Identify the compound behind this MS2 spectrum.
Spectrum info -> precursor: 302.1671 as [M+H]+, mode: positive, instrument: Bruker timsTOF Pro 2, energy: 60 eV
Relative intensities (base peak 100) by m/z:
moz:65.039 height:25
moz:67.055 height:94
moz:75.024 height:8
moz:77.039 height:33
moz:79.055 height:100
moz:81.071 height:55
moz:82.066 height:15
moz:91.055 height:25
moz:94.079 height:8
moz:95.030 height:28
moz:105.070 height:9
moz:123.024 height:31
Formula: C17H20FN3O
Smiles: CC(NCc1noc(-c2ccccc2F)n1)C1CC1C1CC1
Name: rac-{1-[(1R,2S)-[1,1'-bi(cyclopropane)]-2-yl]ethyl}({[5-(2-fluorophenyl)-1,2,4-oxadiazol-3-yl]methyl})amine
